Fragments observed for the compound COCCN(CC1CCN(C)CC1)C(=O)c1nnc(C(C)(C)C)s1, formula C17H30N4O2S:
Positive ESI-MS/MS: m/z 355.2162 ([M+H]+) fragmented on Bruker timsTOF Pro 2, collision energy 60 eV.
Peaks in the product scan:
82.067 8
83.074 7
84.082 5
110.097 4
112.113 100
